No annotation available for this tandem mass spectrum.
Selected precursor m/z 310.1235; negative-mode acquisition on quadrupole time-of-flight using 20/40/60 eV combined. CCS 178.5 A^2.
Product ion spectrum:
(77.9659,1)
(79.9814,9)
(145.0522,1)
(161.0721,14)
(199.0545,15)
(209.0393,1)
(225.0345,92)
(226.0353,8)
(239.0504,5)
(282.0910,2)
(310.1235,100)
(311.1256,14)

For [M-H]- the neutral molecule weighs 310.1235 + 1.0073 = 311.1308.
35 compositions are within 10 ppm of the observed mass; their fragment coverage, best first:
C14H21N3O3S +1.3 ppm, 86%
C12H23FNO5P +3.2 ppm, 86%
C12H26NO4PS -4.0 ppm, 86%
Fragment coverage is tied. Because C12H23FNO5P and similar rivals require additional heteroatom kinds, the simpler C14H21N3O3S is chosen (+1.3 ppm; RDBE 6).
Explained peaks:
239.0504 C10H11N2O3S-, loss of C4H9N
225.0345 C9H9N2O3S-, loss of C5H11N
199.0545 C8H11N2O2S-, loss of C6H9NO
79.9814 H2NO2S-, loss of C14H18N2O
Substructure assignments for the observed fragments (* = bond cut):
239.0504 *CC(=O)Nc1cc(S(N)(=O)=O)cc(C)c1C
225.0345 *C(=O)Nc1cc(S(N)(=O)=O)cc(C)c1C
199.0545 *Nc1cc(S(N)(=O)=O)cc(C)c1C
79.9814 *S(N)(=O)=O
The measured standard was 2-[cyclopropyl(methyl)amino]-N-(2,3-dimethyl-5-sulfamoylphenyl)acetamide (C14H21N3O3S), SMILES c1(C)c(C)cc(S(N)(=O)=O)cc1NC(=O)CN(C)C1CC1.
